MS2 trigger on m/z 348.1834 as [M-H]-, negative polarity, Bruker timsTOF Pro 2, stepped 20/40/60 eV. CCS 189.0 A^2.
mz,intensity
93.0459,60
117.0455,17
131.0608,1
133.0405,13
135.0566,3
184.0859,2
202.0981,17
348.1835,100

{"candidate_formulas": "C20H23N5O (+1.2 ppm), C12H24F5N5O (+1.6 ppm), C17H29F2NO2S (+5.6 ppm), C18H33Cl2NO (-9.3 ppm); 30 CHNOPSFCl formulas within 10 ppm", "formula": "C20H23N5O", "rdbe": "12", "smiles": "CCn1c(C2CCCN2CC(=O)Nc2cccnc2)nc2ccccc21", "name": "2-[2-(1-ethyl-1H-1,3-benzodiazol-2-yl)pyrrolidin-1-yl]-N-(pyridin-3-yl)acetamide"}
